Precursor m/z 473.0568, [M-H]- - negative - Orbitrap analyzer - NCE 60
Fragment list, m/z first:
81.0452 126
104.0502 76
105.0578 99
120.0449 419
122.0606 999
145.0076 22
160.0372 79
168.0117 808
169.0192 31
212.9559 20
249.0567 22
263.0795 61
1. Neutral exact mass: 474.0643
2. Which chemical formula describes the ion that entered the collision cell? C18H16F3N4O4S2-
3. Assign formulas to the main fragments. 160.0372 C7H5F3N-, 104.0502 C7H6N-, 81.0452 C4H5N2-
4. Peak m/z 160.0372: C7H5F3N-
5. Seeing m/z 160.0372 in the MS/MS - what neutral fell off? C11H11N3O4S2
6. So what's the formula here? C18H17F3N4O4S2
7. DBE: 11
8. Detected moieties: aniline nitrogen, sulfonamide, benzene ring, pyrazole, trifluoromethyl
9. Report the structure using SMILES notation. Cc1ccc(NS(=O)(=O)c2ccn(C)n2)cc1S(=O)(=O)Nc1cccc(C(F)(F)F)c1
